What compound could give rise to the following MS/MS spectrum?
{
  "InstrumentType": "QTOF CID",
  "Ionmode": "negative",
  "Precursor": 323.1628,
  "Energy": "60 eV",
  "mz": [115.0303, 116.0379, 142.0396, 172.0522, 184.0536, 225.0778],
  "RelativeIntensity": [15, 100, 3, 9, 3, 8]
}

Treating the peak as [M-H]- leaves a neutral of 323.1628 + 1.0073 = 324.1701 Da.
Of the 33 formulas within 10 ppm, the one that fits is C17H20N6O (+0.7 ppm, RDBE 11).
Assign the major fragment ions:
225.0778 C12H9N4O-, loss of C5H10N2
172.0522 C9H6N3O-, loss of C8H13N3
116.0379 C7H4N2-, loss of C10H15N4O
115.0303 C7H3N2-, loss of C10H16N4O
The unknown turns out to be 5-[4-methyl-3-(1-methyl-1H-imidazol-2-yl)piperazine-1-carbonyl]-1H-1,3-benzodiazole; its formula is C17H20N6O and its SMILES is CN1CCN(C(=O)c2ccc3[nH]cnc3c2)CC1c1nccn1C.
